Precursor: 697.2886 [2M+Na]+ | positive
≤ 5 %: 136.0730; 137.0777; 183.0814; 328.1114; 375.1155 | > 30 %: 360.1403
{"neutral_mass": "337.1501", "formula": "C15H22F3NO4", "fragments": "136.0730 C6H11NNaO+", "rdbe": "4", "smiles": "COCC1(C(=O)O)CCCN1C(=O)C1CCCC(C(F)(F)F)C1", "instrument": "Bruker timsTOF Pro 2", "collision_energy": "40 eV", "ccs": "243.7"}
